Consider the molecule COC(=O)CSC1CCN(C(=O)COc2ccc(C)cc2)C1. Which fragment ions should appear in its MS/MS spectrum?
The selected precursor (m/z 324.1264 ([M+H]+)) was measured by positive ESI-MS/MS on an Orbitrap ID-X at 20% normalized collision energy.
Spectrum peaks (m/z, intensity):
peak_mz 70.0649; height 26; assignment C4H8N+
peak_mz 82.0649; height 22; assignment C5H8N+
peak_mz 99.0260; height 9; assignment C5H7S+
peak_mz 113.0833; height 12; assignment C6H11NO+
peak_mz 121.0646; height 27; assignment C8H9O+
peak_mz 127.0210; height 11; assignment C6H7OS+
peak_mz 156.0476; height 6; assignment C7H10NOS+
peak_mz 159.0472; height 38; assignment C7H11O2S+
peak_mz 176.0739; height 15; assignment C7H14NO2S+
peak_mz 178.0862; height 9; assignment C10H12NO2+
peak_mz 188.0738; height 11; assignment C8H14NO2S+
peak_mz 190.1225; height 39; assignment C12H16NO+
peak_mz 218.1175; height 75; assignment C13H16NO2+
peak_mz 264.1052; height 17; assignment C14H18NO2S+
peak_mz 292.1002; height 17; assignment C15H18NO3S+
peak_mz 324.1263; height 100; assignment C16H22NO4S+
